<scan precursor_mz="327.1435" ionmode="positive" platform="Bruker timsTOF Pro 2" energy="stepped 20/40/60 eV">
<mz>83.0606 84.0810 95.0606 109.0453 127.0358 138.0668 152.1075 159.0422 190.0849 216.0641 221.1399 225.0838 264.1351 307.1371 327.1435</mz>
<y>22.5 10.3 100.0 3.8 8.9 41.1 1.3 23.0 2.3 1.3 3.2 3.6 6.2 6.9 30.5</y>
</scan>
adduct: [M+H]+
formula: C15H17F3N4O
smiles: C(=O)(NCc1cnn(C)c1)N(C)Cc1ccc(C(F)(F)F)cc1
